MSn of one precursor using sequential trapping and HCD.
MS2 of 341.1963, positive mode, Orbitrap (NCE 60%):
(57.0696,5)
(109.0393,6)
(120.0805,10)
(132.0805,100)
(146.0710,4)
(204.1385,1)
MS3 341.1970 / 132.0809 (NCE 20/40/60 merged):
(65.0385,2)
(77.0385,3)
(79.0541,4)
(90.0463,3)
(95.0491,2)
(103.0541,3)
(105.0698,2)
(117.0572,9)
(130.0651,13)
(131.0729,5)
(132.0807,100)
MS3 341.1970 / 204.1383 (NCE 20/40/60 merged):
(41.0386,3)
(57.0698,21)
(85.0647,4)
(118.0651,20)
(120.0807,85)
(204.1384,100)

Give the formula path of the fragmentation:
C19H25N4O2+, minus C10H15N3O2 gives C9H10N+
C19H25N4O2+, minus C6H7N3O gives C13H18NO+
- Adduct: [M+H]+
- What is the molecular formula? C19H24N4O2
- Molecular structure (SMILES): CC(C)CC(=O)N1CCc2cc(CNC(=O)c3ccnn3C)ccc21
- Proper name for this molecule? 1-METHYL-N-{[1-(3-METHYLBUTANOYL)-2,3-DIHYDRO-1H-INDOL-5-YL]METHYL}-1H-PYRAZOLE-5-CARBOXAMIDE
